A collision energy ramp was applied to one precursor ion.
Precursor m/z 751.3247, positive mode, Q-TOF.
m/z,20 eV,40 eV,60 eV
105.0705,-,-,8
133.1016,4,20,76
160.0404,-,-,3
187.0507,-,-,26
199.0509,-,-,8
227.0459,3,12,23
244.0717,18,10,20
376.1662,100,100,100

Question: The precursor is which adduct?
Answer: [2M+H]+
Question: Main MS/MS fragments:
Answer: 376.1662 C22H22N3O3+, 244.0717 C12H10N3O3+, 227.0459 C12H7N2O3+, 187.0507 C10H7N2O2+, 133.1016 C10H13+
Question: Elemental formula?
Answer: C22H21N3O3
Question: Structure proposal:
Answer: CCc1ccc(C(C)NC(=O)Cn2cnc3c(oc4ccccc43)c2=O)cc1
